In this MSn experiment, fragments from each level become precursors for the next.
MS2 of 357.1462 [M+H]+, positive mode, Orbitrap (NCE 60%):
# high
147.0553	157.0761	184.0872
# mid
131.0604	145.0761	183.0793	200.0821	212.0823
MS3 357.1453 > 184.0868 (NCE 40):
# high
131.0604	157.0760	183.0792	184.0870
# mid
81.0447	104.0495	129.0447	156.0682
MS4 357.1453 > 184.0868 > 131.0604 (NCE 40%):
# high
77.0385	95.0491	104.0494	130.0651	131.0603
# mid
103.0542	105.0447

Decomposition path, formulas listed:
C20H17N6O+ -(C9H7N3O)-> C11H10N3+ -(C3H3N)-> C8H7N2+
{"formula": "C20H16N6O", "smiles": "N1(c2cnc3ccccc3n2)CC(n2nc(-c3ccncc3)ccc2=O)C1"}
